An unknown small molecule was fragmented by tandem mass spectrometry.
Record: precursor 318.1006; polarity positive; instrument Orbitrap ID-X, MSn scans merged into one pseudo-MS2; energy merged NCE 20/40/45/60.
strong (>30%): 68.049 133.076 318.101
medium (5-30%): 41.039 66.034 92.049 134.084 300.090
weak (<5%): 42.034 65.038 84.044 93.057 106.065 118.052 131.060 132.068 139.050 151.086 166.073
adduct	[M+H]+
formula	C16H16ClN3O2
smiles	COc1ccc(NC(=O)c2cc(C)nc(C3CC3)n2)cc1Cl
